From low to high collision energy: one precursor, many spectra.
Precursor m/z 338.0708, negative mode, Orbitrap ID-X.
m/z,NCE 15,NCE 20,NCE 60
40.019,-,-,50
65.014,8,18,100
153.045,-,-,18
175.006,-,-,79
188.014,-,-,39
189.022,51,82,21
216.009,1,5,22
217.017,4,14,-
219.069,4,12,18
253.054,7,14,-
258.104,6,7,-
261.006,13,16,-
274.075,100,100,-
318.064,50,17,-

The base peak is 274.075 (C14H13ClN3O-) when the collision energy is low and 65.014 (C3HN2-) when it is high.
Precursor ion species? [M-H]-. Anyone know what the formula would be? C15H15ClFN3O3. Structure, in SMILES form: CCCN(Cc1c(F)cccc1Cl)C(=O)c1cc(C(=O)O)[nH]n1.
